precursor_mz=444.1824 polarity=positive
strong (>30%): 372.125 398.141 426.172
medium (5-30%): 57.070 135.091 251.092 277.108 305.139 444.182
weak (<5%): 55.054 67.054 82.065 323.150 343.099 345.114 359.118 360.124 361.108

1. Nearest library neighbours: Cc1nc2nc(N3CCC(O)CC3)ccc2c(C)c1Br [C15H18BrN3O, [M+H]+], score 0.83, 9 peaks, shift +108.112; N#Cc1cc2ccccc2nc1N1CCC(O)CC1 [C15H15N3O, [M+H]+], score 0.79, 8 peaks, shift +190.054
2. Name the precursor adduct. [M+H]+
3. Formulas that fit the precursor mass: C20H23ClFN9 (+0.5 ppm), C25H22FN5O2 (-1.4 ppm), C12H29N9O5S2 (+4.1 ppm); 83 CHNOPSFCl formulas within 5 ppm
4. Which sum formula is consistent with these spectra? C25H22FN5O2
5. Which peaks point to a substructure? 57.070 = butyl cation
6. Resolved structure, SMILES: O=C1Cc2cc(-c3c(-c4ccc(F)cc4)nn4c(N5CCC(O)CC5)nccc34)ccc2N1
7. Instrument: Orbitrap ID-X
8. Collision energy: 45% (normalized)
